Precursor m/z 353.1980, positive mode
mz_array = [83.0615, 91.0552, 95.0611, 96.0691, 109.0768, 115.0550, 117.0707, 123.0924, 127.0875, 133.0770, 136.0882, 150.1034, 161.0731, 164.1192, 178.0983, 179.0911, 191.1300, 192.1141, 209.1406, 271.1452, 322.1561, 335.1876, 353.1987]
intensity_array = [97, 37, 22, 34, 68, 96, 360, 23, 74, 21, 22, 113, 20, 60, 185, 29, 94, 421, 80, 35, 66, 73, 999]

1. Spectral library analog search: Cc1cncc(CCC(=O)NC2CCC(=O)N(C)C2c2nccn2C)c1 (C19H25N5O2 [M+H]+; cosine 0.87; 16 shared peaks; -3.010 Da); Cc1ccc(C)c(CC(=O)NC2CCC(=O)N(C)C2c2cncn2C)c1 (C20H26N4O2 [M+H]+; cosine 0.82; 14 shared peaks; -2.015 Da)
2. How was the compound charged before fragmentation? [M+H]+
3. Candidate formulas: C12H26ClFN8O (+1.4 ppm), C11H26FN8O2P (+1.9 ppm), C20H24N4O2 (+2.3 ppm), C15H24F4N4O (+6.0 ppm), C16H30ClFN2O3 (-6.2 ppm); 40 CHNOPSFCl formulas within 10 ppm
4. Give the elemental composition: C20H24N4O2
5. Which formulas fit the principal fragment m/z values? 209.1406 C10H17N4O+, 192.1141 C10H14N3O+, 191.1300 C10H15N4+, 178.0983 C9H12N3O+, 150.1034 C8H12N3+, 117.0707 C9H9+, 115.0550 C9H7+, 83.0615 C4H7N2+
6. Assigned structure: C1(C(=O)NC2CCC(=O)N(C)C2c2nccn2C)Cc2ccccc2C1
7. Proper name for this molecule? N-[(2R,3R)-1-methyl-2-(1-methyl-1H-imidazol-2-yl)-6-oxopiperidin-3-yl]-2,3-dihydro-1H-indene-2-carboxamide
8. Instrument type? Bruker timsTOF Pro 2
9. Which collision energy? stepped 20/40/60 eV
10. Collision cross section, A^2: 183.2
